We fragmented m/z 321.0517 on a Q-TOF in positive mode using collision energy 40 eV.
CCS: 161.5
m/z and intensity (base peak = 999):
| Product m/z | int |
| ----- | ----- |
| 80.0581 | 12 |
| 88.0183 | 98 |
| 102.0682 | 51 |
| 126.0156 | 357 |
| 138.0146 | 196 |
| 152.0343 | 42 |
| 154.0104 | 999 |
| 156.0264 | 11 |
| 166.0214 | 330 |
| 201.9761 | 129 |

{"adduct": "[M+H]+", "neutral_mass": "320.0442", "precursor_ion": "C12H12F3N2O3S+", "formula": "C12H11F3N2O3S", "name": "3,5-difluoro-4-{[(2S,4S)-4-fluoro-2-(hydroxymethyl)pyrrolidin-1-yl]sulfonyl}benzonitrile", "smiles": "N#Cc1cc(F)c(S(=O)(=O)N2CC(F)CC2CO)c(F)c1"}
